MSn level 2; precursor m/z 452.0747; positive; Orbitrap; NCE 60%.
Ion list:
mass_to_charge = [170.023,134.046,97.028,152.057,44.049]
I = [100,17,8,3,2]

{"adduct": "[M+H]+", "neutral_mass": "451.0677", "candidate_formulas": "C13H18ClN7O7S (-0.6 ppm), C13H16Cl2FN9O4 (-2.7 ppm), C13H20F2NO12P (-3.8 ppm), C10H16ClF6N5O6 (-4.2 ppm); 166 CHNOPSFCl formulas within 5 ppm", "formula": "C13H18ClN7O7S", "fragments": "170.023 C5H5ClN5+, 134.046 C5H4N5+, 97.028 C5H5O2+", "class": "Purine nucleosides", "smiles": "CC(N)C(=O)NS(=O)(=O)OCC1OC(n2cnc3c(N)nc(Cl)nc32)C(O)C1O", "name": "Ascamycin", "main_genus": "Streptomyces"}
